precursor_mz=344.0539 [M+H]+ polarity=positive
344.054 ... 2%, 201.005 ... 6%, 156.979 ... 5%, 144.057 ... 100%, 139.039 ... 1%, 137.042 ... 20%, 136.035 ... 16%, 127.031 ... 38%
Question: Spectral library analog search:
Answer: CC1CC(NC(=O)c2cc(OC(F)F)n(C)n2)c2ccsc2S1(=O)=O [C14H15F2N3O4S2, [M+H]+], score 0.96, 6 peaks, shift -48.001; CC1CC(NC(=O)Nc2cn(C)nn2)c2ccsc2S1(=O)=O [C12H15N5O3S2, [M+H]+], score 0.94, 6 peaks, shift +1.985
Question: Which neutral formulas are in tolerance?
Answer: C13H14FN3O3S2 (+1.6 ppm), C15H13Cl2F2N3 (+3.4 ppm), C16H13N3O2S2 (+5.0 ppm), C16H8ClF2N5 (+8.7 ppm), C9H10FN9OS2 (+9.5 ppm); 112 CHNOPSFCl formulas within 10 ppm
Question: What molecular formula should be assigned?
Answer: C13H14FN3O3S2
Question: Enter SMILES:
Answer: Cc1[nH]nc(C(=O)NC2CC(C)S(=O)(=O)c3sccc32)c1F
Question: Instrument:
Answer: Bruker timsTOF Pro 2
Question: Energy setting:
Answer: 20 eV
Question: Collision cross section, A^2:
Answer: 171.7
